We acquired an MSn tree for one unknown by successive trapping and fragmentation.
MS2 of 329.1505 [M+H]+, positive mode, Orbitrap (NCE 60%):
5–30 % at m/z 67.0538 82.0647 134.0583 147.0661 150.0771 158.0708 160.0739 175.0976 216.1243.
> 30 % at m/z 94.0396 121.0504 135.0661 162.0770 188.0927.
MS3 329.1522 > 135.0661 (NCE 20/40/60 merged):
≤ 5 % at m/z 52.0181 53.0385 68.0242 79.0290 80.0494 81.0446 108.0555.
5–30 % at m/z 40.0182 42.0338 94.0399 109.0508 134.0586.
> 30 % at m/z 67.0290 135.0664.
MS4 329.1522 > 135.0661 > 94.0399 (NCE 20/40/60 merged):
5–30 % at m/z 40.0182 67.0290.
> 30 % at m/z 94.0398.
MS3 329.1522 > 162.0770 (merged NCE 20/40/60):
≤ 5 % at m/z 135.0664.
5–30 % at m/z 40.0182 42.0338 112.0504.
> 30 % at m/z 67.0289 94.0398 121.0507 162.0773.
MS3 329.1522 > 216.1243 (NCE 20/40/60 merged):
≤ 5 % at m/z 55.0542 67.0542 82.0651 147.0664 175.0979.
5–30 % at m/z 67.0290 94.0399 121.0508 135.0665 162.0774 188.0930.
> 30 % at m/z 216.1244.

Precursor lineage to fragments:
C16H18FN6O+ -(C10H11FN2O)-> C6H7N4+ -(C2H3N)-> C4H4N3+
C16H18FN6O+ -(C9H10FNO)-> C7H8N5+
C16H18FN6O+ -(C5H4FNO)-> C11H14N5+
1. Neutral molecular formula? C16H17FN6O
2. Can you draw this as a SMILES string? n1nc2c(N3CCC(COc4ccc(F)cn4)C3)nccn2c1C
3. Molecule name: 5-fluoro-2-[(1-{3-methyl-[1,2,4]triazolo[4,3-a]pyrazin-8-yl}pyrrolidin-3-yl)methoxy]pyridine
